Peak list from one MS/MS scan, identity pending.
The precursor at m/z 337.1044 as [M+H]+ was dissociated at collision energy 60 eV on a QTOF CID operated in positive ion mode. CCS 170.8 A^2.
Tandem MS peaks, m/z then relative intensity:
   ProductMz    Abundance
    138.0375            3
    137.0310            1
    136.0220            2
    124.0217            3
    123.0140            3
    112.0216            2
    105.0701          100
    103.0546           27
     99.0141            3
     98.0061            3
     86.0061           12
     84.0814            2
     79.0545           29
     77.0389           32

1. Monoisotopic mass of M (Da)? 336.0966
2. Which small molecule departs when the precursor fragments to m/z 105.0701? C8H12N2O2S2
3. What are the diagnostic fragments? 77.0389 = phenyl
4. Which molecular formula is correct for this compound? C16H20N2O2S2
5. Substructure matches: sulfonamide; benzene ring; piperidine; thiazole
6. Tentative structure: O=S(=O)(CCc1ccccc1)N1CCCCC1c1nccs1
